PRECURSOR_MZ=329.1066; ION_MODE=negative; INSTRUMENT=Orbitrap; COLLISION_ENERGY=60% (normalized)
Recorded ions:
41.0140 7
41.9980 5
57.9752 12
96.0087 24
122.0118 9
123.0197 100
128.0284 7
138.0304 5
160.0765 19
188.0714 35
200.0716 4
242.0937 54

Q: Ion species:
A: [M-H]-
Q: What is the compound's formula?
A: C16H18N4O2S
Q: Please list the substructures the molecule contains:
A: amide, lactam, benzene ring
Q: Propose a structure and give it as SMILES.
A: CCc1nnc(NC(=O)C2CC(=O)N(c3cccc(C)c3)C2)s1
